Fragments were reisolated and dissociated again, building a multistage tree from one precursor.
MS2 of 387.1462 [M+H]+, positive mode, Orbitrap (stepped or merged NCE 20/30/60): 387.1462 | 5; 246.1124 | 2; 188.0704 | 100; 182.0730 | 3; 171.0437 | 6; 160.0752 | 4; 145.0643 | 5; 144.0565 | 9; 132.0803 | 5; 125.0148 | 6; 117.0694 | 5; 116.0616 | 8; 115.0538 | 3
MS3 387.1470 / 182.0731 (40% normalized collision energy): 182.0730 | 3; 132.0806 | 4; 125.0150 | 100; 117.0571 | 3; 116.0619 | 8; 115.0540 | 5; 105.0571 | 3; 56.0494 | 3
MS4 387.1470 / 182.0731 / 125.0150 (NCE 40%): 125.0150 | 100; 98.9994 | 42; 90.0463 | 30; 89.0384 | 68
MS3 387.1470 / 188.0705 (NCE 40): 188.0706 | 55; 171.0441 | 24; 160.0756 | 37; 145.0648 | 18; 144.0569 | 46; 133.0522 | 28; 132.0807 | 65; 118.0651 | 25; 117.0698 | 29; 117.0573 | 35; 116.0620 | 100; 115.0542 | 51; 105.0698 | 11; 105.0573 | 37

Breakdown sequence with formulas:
C21H24ClN2O3+, minus C11H11NO3 gives C10H13ClN+, minus C3H7N gives C7H6Cl+
C21H24ClN2O3+, minus C10H14ClNO gives C11H10NO2+
formula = C21H23ClN2O3
smiles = C1CCc2cc(C(=O)N(CCCO)Cc3cccc(Cl)c3)ccc2NC1=O
